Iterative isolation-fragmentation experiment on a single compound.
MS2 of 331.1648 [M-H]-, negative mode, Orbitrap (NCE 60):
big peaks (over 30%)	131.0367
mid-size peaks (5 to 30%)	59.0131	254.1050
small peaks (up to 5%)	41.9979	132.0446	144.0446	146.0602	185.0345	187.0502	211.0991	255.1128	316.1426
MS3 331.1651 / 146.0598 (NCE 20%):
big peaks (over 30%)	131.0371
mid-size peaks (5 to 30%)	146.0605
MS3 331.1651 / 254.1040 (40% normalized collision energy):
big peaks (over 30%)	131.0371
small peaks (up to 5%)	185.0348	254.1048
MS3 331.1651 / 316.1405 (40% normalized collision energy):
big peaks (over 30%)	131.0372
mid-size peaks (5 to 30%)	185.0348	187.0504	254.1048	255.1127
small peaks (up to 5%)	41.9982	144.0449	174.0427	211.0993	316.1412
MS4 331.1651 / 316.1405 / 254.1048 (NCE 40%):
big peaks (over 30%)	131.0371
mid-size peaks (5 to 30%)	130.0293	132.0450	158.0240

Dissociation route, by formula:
C18H23N2O4-, minus CH3 gives C17H20N2O4-, minus C2H6O2 gives C15H14N2O2-
1. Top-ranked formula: C18H24N2O4
2. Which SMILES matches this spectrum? C(=O)(NCC1(OCCO)CCCC1)c1cc2ccc(OC)cc2[nH]1
3. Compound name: N-((1-(2-hydroxyethoxy)cyclopentyl)methyl)-6-methoxy-1H-indole-2-carboxamide
